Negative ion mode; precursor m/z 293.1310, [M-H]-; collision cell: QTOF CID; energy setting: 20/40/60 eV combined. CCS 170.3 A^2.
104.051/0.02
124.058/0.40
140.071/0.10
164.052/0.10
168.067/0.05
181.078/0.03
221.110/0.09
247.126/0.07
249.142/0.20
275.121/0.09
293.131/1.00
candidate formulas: C15H19FN2O3 (+1.0 ppm), C12H24Cl2N4 (+1.6 ppm), C10H22N4O4S (+7.1 ppm), C13H16F2N6 (-7.4 ppm); 25 CHNOPSFCl formulas within 10 ppm
formula: C15H19FN2O3
fragments: 249.142 C14H18FN2O-, 164.052 C9H7FNO-, 124.058 C7H7FN-
groups: carboxylic acid, amide, tertiary amine, benzene ring, pyrrolidine, aryl fluoride
smiles: Cc1ccc(NC(=O)CN2CCCC2(C)C(=O)O)c(F)c1
